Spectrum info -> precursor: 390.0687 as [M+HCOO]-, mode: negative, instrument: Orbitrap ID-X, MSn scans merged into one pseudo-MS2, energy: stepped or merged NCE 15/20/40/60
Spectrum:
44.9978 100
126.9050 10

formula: C14H19NO5S2
smiles: CS(=O)(=O)C1CCN(S(=O)(=O)c2ccc3c(c2)CCCO3)C1
